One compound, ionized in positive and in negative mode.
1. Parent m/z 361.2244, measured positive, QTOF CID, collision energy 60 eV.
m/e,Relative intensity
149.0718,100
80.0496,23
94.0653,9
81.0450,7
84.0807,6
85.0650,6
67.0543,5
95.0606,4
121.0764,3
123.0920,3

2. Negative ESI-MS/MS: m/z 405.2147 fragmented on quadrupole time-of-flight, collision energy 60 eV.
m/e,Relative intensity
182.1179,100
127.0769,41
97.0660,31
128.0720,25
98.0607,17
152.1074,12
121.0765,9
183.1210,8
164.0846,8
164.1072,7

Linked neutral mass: 360.2171 from 361.2244 as [M+H]+; 360.2165 from 405.2147 as [M+HCOO]-
- What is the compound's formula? C19H28N4O3
- Assign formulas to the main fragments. from the [M+HCOO]- precursor, 182.1179 C10H16NO2-, 128.0720 C6H10NO2-, 127.0769 C7H11O2-, 98.0607 C5H8NO-, 97.0660 C6H9O-
- Structure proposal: CC1C(NC(=O)C2CCOCC2)CCN1C(=O)c1cc(C2CC2)nn1C
